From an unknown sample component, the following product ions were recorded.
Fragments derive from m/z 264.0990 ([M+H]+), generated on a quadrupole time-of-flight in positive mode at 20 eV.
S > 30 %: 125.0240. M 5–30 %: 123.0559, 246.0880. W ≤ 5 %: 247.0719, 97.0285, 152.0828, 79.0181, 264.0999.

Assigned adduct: [M+H]+. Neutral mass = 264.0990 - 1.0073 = 263.0917 Da.
Formula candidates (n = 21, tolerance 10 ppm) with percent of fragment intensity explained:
C9H14FN3O5 -0.1 ppm, 100%
C10H18NO5P -2.0 ppm, 100%
C12H13N3O4 +4.2 ppm, 100%
C10H15F2N3OS +5.1 ppm, 100%
C7H14ClN7O2 +7.5 ppm, 100%
Candidate C12H13N3O4 preferred (+4.2 ppm, RDBE 8); candidates such as C9H14FN3O5 achieve the same coverage only with more heteroatom kinds.
The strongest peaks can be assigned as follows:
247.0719 C12H11N2O4+, loss of ammonia (H3N)
246.0880 C12H12N3O3+, loss of water (H2O)
125.0240 C6H5O3+, loss of C6H9N3O
123.0559 C6H7N2O+, loss of C6H7NO3
97.0285 C5H5O2+, loss of C7H9N3O2
Annotated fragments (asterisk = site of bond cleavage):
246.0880 *C(=O)c1ccc(CNC(=O)c2cc(CC)[nH]n2)o1
125.0240 *Cc1ccc(C(=O)O)o1
123.0559 *C(=O)c1cc(CC)[nH]n1
97.0285 *C(=O)c1ccc(*)o1
Verdict: CCc1cc(C(=O)NCc2ccc(C(=O)O)o2)n[nH]1 (formula C12H13N3O4).
